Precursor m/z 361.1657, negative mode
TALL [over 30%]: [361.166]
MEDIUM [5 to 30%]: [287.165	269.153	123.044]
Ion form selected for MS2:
[M-H]-
Formula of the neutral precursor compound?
C20H26O6
Assign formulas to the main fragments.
287.165 C18H23O3-, 269.153 C18H21O2-, 123.044 C7H7O2-
What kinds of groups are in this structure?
lactone, ketone, alcohol
Any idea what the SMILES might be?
C=C1C(=O)C23C(=O)OC4CCC(C)(C)C5C(O)OCC45C2CCC1C3O
Which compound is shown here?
Enmein, 13-deoxy-19-hydroxy-, (19R)-
Which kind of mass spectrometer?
Orbitrap ID-X
CE:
merged NCE 20/45/60
